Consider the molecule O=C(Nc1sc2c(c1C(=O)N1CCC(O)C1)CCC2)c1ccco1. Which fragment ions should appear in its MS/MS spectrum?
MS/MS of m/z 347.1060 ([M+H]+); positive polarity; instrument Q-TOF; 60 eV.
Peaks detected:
<5%	70.0663; 77.0395; 89.0387
5-30%	88.0758; 192.0122
>30%	95.0135
